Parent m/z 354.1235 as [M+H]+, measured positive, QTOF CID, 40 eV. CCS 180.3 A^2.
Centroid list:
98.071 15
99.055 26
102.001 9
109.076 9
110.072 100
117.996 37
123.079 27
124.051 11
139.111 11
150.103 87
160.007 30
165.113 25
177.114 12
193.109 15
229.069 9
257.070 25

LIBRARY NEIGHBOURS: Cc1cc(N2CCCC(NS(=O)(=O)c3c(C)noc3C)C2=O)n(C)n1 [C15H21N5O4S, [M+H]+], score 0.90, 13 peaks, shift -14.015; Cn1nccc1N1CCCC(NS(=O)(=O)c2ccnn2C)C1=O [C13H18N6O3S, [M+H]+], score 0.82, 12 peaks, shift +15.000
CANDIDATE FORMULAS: C14H25ClNO5P (+1.0 ppm), C14H19N5O4S (+1.3 ppm), C12H24N3O5PS (-3.4 ppm), C13H22F2N3O2PS (+6.7 ppm); 82 CHNOPSFCl formulas within 10 ppm
FORMULA: C14H19N5O4S
NAME: 3,5-dimethyl-N-[1-(1-methyl-1H-pyrazol-5-yl)-2-oxopiperidin-3-yl]-1,2-oxazole-4-sulfonamide
SMILES: Cc1noc(C)c1S(=O)(=O)NC1CCCN(c2ccnn2C)C1=O
